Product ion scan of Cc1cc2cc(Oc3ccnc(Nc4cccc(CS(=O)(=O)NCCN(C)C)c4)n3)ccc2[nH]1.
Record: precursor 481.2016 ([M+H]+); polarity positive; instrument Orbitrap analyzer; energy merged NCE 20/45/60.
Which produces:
strong (>30%): 260.1183 329.1398
medium (5-30%): 70.0287 72.0806 89.1069 160.0756 171.0553 235.1231 481.2016
weak (<5%): 58.0651 146.0600 185.0710 198.0662 224.0820 236.0821 312.1135
